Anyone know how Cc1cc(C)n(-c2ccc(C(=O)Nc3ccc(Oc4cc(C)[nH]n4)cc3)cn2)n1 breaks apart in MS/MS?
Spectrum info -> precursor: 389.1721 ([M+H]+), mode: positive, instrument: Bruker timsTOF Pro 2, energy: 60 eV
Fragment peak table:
abundant: [200.082 [C11H10N3O+] 95.061 [C5H7N2+]]
less abundant: [309.135 [C17H17N4O2+] 188.083 [C10H10N3O+] 173.095 172.087 [C10H10N3+] 157.064 145.077 [C9H9N2+] 144.081 132.067 [C8H8N2+] 131.063 130.066]
low abundance: [119.061 104.050 [C7H6N+]]
Ion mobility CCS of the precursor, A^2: 186.9
